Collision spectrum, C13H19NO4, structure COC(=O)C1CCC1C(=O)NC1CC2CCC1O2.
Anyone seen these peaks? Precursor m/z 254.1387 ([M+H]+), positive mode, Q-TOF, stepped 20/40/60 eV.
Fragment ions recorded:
77.0388|124 C6H5+; 79.0547|163 C6H7+; 81.0338|32 C5H5O+; 97.0653|70 C6H9O+; 113.0601|184 C6H9O2+; 126.0554|66 C6H8NO2+; 141.0552|213 C7H9O3+; 194.1187|24 C11H16NO2+; 204.1024|25 C12H14NO2+; 222.1133|1000 C12H16NO3+
254.1396|47 C13H20NO4+
Collision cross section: 157.9
